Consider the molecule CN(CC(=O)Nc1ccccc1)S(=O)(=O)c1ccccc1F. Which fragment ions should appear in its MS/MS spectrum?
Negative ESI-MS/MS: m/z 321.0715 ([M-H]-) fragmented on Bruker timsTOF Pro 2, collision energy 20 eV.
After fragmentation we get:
86.0240	591
95.0299	118
156.9973	118
158.9912	581
161.0736	51
168.0821	339
188.0184	138
194.0602	106
209.1078	917
222.0803	554
232.0429	999
237.1037	394
